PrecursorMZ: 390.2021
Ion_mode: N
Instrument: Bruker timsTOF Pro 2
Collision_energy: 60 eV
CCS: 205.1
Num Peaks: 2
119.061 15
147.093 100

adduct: [M+HCOO]-
formula: C19H27N3O3
fragments: 147.093 C9H11N2-; 119.061 C7H7N2-
smiles: O=C(NCC1CCC2(CCOCC2)O1)Nc1cnc2c(c1)CCCC2
